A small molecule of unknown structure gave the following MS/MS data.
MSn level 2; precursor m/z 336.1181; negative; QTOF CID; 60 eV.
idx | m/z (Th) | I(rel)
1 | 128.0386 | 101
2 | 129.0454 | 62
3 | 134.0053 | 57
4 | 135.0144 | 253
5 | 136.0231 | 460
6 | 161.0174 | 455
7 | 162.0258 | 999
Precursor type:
[M-H]-
Which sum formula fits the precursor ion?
C19H18N3OS-
Elemental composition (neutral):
C19H19N3OS
Key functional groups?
amide, aniline nitrogen, nitrile, benzene ring, thiophene
What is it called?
N-{3-cyano-4H,5H,6H-cyclopenta[b]thiophen-2-yl}-2-(2-methyl-2,3-dihydro-1H-indol-1-yl)acetamide
Top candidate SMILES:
CC1Cc2ccccc2N1CC(=O)Nc1sc2c(c1C#N)CCC2
